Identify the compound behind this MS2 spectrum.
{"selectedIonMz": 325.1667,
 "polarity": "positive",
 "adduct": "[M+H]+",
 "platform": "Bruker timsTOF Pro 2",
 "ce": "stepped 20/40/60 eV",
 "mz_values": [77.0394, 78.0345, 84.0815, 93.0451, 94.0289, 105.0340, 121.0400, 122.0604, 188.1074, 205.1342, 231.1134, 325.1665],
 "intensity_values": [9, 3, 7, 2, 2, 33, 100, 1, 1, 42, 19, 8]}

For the [M+H]+ case the neutral comes to 325.1667 - 1.0073 = 324.1594 Da.
Accurate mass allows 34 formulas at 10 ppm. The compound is C18H20N4O2 (+2.5 ppm, 11 rings plus double bonds).
Subformula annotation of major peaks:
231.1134 C13H15N2O2+, loss of C5H6N2
205.1342 C12H17N2O+, loss of C6H4N2O
121.0400 C6H5N2O+, loss of C12H16N2O
105.0340 C7H5O+, loss of C11H16N4O; benzoyl
84.0815 C5H10N+, loss of C13H11N3O2; tetrahydropyridinium (piperidine type)
77.0394 C6H5+, loss of C12H16N4O2; phenyl
Name: 4-benzamido-N-(pyridin-3-yl)piperidine-1-carboxamide; Formula: C18H20N4O2; SMILES: O=C(NC1CCN(C(=O)Nc2cccnc2)CC1)c1ccccc1
